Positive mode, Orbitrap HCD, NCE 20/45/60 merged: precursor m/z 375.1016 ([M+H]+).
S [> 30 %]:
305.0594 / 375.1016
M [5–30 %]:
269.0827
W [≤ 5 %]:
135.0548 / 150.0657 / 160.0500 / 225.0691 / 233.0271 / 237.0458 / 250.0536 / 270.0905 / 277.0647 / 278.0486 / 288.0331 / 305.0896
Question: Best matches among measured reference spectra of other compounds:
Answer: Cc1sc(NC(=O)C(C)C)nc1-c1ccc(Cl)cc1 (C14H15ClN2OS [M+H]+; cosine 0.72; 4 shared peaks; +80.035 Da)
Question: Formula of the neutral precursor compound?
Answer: C18H16ClFN4O2
Question: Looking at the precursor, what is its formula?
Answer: C18H17ClFN4O2+
Question: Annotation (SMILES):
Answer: Nc1cc2c(Nc3ccc(F)c(Cl)c3)ncnc2cc1OC1CCOC1
